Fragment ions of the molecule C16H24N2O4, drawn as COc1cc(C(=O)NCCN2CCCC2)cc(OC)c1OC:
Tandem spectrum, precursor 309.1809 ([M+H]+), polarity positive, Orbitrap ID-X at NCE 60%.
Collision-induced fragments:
m/z 99.067 36 [C5H9NO+]; 137.059 25 [C8H9O2+]; 139.075 16 [C8H11O2+]; 152.047 23 [C8H8O3+]; 177.078 69 [C10H11NO2+]; 195.065 100 [C10H11O4+]; 222.076 17 [C11H12NO4+]; 238.107 44 [C12H16NO4+].
